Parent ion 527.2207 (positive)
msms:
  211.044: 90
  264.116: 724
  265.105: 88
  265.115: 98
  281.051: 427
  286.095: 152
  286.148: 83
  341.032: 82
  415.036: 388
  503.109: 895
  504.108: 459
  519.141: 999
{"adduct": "[2M+H]+", "formula": "C13H14FN3O2", "instrument": "Bruker timsTOF Pro 2", "collision_energy": "20 eV", "ccs": "214.1"}
